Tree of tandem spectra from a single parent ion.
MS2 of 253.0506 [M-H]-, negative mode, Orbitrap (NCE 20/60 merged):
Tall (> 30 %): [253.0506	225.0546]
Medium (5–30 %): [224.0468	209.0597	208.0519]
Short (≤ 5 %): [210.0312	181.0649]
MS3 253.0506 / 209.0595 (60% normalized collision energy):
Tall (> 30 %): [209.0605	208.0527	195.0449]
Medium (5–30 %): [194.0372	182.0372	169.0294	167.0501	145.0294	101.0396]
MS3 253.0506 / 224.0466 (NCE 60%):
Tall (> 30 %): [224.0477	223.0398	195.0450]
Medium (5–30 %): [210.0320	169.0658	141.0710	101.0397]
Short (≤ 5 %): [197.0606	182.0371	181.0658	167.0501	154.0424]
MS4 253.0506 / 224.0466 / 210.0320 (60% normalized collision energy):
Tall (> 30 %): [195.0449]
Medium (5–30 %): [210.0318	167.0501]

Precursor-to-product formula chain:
C15H9O4-, minus CO2 gives C14H9O2-
C15H9O4-, minus CHO gives C14H8O3-, minus CH2 gives C13H6O3-
What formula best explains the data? C15H10O4. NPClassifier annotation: Polyketides / Polycyclic aromatic polyketides. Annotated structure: Cc1c(O)cc2c(c1O)C(=O)c1ccccc1C2=O. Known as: Rubiadin. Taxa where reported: Morinda citrifolia, Rubia tinctorum, Rubia cordifolia, among others.
